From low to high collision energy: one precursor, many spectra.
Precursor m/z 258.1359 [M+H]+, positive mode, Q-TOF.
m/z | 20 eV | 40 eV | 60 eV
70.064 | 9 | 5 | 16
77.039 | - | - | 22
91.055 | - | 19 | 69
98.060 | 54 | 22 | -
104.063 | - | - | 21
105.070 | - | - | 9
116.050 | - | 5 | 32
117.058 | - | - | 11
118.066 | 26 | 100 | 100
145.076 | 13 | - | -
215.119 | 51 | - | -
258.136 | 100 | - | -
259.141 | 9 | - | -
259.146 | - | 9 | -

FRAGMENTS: 98.060 C5H8NO+; 91.055 C7H7+; 77.039 C6H5+; 70.064 C4H8N+
FORMULA: C13H15N5O
SMILES: Cc1ccc(-c2nnn(CC(=O)NC3CC3)n2)cc1
